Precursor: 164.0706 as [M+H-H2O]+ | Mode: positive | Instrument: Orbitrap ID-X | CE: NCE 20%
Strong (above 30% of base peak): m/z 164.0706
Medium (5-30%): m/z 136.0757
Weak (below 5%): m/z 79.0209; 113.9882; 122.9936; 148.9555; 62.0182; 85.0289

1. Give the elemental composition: C9H11NO3
2. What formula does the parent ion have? C9H10NO2+
3. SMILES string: CC1CCc2onc(C(=O)O)c2C1
